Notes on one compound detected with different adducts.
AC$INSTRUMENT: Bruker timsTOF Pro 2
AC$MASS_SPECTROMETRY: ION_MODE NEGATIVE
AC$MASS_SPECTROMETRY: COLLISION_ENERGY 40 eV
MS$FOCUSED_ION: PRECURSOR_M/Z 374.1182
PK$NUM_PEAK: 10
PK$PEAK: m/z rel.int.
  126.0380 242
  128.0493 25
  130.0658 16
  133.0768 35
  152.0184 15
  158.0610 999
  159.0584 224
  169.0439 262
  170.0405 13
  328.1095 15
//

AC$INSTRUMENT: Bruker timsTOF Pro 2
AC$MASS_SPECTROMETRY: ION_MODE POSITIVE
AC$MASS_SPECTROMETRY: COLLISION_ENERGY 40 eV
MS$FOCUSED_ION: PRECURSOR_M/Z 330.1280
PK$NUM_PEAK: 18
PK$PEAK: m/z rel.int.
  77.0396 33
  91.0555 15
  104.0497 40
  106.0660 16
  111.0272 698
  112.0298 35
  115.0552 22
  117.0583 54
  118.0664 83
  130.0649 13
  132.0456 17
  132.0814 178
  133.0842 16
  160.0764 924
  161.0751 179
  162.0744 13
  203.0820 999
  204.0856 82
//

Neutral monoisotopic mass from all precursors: 329.1200 from 374.1182 as [M+HCOO]-; 329.1207 from 330.1280 as [M+H]+.
formula: C17H19N3O2S
fragments: from the [M+HCOO]- precursor, 169.0439 C7H9N2OS-, 158.0610 C10H8NO-, 133.0768 C8H9N2-, 126.0380 C6H8NS-
smiles: C1(NC(=O)NCc2sccc2C)CC(=O)N(c2ccccc2)C1
